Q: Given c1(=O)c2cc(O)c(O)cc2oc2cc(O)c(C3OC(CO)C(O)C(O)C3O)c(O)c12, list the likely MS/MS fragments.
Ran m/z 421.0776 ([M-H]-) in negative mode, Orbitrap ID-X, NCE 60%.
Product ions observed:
109.0291 13 C6H5O2-
163.0033 6
215.0341 11 C12H7O4-
227.0340 6 C13H7O4-
229.0495 6 C13H9O4-
243.0286 14 C13H7O5-
258.0155 83 C13H6O6-
259.0233 69 C13H7O6-
271.0232 89 C14H7O6-
272.0311 100 C14H8O6-
273.0389 29 C14H9O6-
285.0388 31 C15H9O6-
298.0100 11 C15H6O7-
301.0336 53 C15H9O7-
313.0337 6 C16H9O7-
331.0440 7 C16H11O8-
